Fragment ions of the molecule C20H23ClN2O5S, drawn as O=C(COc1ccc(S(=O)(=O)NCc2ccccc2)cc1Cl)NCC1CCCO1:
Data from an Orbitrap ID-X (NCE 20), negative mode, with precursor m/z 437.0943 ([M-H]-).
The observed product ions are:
big peaks (above 30% of base peak): 296.015, 437.094
mid-size peaks (5-30%): 168.012, 401.117
small peaks (below 5%): 64.970, 295.006
